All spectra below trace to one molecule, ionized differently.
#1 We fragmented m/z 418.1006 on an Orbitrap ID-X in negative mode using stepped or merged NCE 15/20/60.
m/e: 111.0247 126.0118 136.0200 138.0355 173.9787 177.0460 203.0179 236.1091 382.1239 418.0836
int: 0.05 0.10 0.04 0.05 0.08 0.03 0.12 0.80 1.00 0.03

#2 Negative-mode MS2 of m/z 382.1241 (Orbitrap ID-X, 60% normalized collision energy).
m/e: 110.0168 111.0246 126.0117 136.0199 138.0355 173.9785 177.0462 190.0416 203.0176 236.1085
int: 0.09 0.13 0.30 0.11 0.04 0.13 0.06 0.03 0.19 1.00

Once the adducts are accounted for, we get 383.1312 from 418.1006 as [M+Cl]-, 383.1314 from 382.1241 as [M-H]-.
1. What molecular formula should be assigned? C17H22FN3O4S
2. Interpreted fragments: from the [M-H]- precursor, 111.0246 C6H4FO-
3. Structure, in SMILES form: CCOc1ccc(S(=O)(=O)Nc2cnn(CC3CCOCC3)c2)cc1F
